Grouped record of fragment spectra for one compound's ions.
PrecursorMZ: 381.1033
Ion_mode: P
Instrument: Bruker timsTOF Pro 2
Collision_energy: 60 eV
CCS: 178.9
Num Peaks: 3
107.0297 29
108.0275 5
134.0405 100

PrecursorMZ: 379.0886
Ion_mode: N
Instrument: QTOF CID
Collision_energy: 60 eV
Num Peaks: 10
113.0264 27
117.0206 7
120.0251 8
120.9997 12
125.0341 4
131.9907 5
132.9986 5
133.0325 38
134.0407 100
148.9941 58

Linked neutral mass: 380.0960 from 381.1033 as [M+H]+, 380.0959 from 379.0886 as [M-H]-
Formula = C16H17FN4O4S
Fragments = from the [M-H]- precursor, 134.0407 C8H5FN-, 133.0325 C5H9O2S-, 131.9907 C7H2NS-, 125.0341 C5H5N2O2-, 120.0251 C7H3FN-
Smiles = Cc1noc(C2CN(S(=O)(=O)Cc3ccc(F)cc3C#N)CC(C)O2)n1
